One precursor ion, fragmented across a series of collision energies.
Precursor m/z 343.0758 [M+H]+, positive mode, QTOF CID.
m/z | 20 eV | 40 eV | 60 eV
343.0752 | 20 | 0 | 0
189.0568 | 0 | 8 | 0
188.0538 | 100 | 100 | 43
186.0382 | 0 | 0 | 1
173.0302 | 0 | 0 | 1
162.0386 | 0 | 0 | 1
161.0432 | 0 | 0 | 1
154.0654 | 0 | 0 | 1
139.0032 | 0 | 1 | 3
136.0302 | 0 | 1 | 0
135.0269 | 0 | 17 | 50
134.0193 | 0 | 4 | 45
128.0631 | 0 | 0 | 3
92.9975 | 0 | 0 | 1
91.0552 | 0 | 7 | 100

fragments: 188.0538 C11H10NS+
formula: C17H14N2O4S
smiles: CC(NC(=O)c1cc(C(=O)O)co1)c1nc(-c2ccccc2)cs1
